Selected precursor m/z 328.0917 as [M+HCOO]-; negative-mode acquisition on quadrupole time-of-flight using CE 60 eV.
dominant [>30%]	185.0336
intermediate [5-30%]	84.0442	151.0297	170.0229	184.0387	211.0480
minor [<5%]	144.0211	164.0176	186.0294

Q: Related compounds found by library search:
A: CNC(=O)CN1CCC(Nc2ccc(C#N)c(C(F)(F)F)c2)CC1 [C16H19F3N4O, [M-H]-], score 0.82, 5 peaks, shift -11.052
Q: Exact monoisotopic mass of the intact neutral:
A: 283.0932
Q: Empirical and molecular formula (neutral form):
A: C13H12F3N3O
Q: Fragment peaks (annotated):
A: 211.0480 C10H6F3N2-, 185.0336 C8H4F3N2-, 184.0387 C9H5F3N-, 170.0229 C8H3F3N-, 84.0442 C4H6NO-
Q: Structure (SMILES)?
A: N#Cc1ccc(N2CCC(C(N)=O)C2)cc1C(F)(F)F
